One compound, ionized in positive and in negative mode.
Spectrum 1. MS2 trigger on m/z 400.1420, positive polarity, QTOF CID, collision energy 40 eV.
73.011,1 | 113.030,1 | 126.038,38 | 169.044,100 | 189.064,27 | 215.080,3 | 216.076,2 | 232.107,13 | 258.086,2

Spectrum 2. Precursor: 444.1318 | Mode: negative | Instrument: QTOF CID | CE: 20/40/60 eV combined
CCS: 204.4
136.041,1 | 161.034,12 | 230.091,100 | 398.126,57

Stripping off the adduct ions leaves 399.1347 from 400.1420 as [M+H]+, 399.1336 from 444.1318 as [M+HCOO]-.
Deduce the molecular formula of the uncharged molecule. C17H20F3N5OS. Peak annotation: from the [M+H]+ precursor, 232.107 C10H13F3N3+; 189.064 C8H8F3N2+; 169.044 C7H9N2OS+; 126.038 C6H8NS+. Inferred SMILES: Cc1cnc(CCNC(=O)N2CCN(c3ccc(C(F)(F)F)cn3)CC2)s1.
